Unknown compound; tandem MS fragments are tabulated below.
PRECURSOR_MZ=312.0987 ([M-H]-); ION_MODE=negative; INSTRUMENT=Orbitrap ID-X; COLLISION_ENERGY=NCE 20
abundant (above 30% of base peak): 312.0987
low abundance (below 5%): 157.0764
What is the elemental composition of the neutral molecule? C16H15N3O4. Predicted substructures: benzene ring; pyridine; pyrimidine. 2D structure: Cn1c(=O)c2c(=O)c(Cc3ccccc3)c(O)[nH]c2n(C)c1=O.
